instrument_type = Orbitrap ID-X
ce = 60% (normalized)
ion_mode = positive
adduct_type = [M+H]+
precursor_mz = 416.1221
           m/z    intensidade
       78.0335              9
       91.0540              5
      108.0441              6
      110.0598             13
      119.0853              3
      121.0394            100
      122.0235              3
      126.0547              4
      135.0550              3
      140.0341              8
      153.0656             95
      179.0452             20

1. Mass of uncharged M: 415.1144
2. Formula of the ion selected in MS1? C21H17F3N3O3+
3. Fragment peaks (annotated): 179.0452 C8H7N2O3+, 153.0656 C7H9N2O2+, 121.0394 C6H5N2O+, 110.0598 C6H8NO+, 78.0335 C5H4N+
4. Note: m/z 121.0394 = C6H5N2O+
5. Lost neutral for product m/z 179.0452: C13H10F3N
6. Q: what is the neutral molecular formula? C21H16F3N3O3
7. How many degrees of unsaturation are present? 14
8. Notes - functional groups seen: amide, imide, methoxy, urea, benzene ring, pyridine, trifluoromethyl
9. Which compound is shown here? S1P1 Agonist III
10. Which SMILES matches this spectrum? COc1ccncc1C(=O)NC(=O)Nc1ccc(-c2ccccc2)c(C(F)(F)F)c1
